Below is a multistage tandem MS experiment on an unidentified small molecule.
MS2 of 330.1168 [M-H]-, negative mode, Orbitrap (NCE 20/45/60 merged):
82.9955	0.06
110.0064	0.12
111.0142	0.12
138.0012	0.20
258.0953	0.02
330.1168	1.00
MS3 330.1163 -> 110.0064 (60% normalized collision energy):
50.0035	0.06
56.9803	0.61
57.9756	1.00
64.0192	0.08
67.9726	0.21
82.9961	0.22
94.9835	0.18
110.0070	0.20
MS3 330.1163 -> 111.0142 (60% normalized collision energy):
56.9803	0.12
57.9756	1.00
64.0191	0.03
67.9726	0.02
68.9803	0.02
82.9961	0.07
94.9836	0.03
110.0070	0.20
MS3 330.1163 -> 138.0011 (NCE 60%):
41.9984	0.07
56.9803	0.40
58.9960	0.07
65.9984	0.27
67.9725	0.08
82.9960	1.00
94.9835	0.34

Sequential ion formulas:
C18H20NO3S- -(C13H16O3)-> C5H4NS-
C18H20NO3S- -(C13H15O3)-> C5H5NS-
C18H20NO3S- -(C12H16O2)-> C6H4NOS-
What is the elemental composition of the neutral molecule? C18H21NO3S
Proposed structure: CCOC(=O)c1sc(NC(=O)Cc2ccc(C)c(C)c2)cc1C
